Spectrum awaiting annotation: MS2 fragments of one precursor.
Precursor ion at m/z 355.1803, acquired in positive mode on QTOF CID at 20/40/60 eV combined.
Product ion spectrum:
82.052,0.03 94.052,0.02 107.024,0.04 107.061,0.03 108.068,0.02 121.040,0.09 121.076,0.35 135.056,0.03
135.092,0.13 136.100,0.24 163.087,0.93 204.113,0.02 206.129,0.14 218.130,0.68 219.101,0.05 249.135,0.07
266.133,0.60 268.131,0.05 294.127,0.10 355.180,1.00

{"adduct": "[M+H]+", "formula": "C16H26N4O3S", "smiles": "CON(C)C(=O)C(CCSC)NC(=O)c1cnc2n1C(C)CCC2"}
